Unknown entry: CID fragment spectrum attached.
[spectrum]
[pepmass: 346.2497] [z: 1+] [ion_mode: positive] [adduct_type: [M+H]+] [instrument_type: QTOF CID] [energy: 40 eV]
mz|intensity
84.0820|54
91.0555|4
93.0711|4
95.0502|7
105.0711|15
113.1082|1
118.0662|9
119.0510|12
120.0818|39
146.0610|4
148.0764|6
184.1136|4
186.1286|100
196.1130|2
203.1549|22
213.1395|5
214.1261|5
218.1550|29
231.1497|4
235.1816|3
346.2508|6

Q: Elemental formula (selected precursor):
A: C20H32N3O2+
Q: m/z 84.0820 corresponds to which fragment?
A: C5H10N+
Q: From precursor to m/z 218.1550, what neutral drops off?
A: C6H12N2O
Q: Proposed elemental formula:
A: C20H31N3O2
Q: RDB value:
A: 7
Q: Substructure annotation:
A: amide, primary amine, tertiary amine, benzene ring, morpholine
Q: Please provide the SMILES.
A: CC1CN(Cc2ccccc2CNC(=O)C2(N)CCCC2)CC(C)O1
